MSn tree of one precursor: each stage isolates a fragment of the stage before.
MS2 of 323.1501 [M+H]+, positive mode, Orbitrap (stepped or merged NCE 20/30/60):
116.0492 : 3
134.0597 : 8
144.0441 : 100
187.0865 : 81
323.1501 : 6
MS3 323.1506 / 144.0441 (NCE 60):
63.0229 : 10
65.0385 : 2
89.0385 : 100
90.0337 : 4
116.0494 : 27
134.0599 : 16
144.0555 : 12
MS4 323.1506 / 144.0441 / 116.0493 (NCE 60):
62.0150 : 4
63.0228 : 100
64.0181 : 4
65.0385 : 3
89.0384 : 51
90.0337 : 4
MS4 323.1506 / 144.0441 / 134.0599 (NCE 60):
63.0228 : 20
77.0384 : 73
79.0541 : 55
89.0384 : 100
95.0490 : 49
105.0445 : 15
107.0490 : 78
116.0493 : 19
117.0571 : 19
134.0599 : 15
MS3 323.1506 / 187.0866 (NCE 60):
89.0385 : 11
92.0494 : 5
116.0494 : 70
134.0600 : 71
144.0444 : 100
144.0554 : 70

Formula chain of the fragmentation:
C18H19N4O2+, minus C9H13N3O gives C9H6NO+, minus CO gives C8H6N+
C18H19N4O2+, minus C7H8N2O gives C11H11N2O+
{"formula": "C18H18N4O2", "smiles": "c1c(C(=O)NCCn2cnc(C3CC3)cc2=O)ccc2cc[nH]c12"}
